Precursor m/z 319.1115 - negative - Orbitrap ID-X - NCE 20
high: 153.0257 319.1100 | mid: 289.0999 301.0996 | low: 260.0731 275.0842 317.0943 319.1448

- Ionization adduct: [M-H]-
- What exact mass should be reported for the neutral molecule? 320.1197
- Neutral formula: C14H14F2N6O
- Functional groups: alcohol, aniline nitrogen, benzene ring, pyrazole, pyrimidine, aryl fluoride
- Report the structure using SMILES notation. Cn1ncc2c(NCCO)nc(Nc3ccc(F)c(F)c3)nc21
